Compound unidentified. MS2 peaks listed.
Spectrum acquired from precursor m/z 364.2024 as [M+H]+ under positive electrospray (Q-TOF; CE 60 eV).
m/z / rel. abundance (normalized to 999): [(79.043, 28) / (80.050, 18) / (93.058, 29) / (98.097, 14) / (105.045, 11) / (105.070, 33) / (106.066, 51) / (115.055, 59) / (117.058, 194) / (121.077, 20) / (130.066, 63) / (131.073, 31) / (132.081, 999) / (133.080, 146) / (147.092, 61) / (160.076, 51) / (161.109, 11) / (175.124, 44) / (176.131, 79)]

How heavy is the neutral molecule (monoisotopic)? 363.1947. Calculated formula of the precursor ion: C22H26N3O2+. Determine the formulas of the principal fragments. 176.131 C11H16N2+, 160.076 C10H10NO+, 147.092 C9H11N2+, 132.081 C9H10N+, 130.066 C9H8N+, 117.058 C8H7N+, 115.055 C9H7+, 106.066 C7H8N+. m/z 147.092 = C9H11N2+. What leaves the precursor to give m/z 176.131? C11H10NO2. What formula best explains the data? C22H25N3O2. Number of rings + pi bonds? 12. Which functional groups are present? amide, lactam, benzene ring, pyridine. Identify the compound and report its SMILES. O=C1CCc2ccccc2N1CC(=O)N1CCCCCC1c1ccncc1. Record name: 1-{2-oxo-2-[2-(pyridin-4-yl)azepan-1-yl]ethyl}-1,2,3,4-tetrahydroquinolin-2-one.
